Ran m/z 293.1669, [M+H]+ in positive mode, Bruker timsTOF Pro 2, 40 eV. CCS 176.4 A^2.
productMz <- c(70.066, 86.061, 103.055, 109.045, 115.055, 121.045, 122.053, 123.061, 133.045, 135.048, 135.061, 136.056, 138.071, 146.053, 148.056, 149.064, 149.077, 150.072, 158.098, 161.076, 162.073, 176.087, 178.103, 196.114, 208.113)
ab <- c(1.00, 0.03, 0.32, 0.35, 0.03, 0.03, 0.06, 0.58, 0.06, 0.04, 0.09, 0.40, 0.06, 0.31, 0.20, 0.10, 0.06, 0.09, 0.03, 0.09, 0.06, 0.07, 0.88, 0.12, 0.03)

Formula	C16H21FN2O2
Smiles	CC1CN(C(=O)CNC2CC2)CC(c2ccc(F)cc2)O1
Name	2-(cyclopropylamino)-1-[2-(4-fluorophenyl)-6-methylmorpholin-4-yl]ethan-1-one
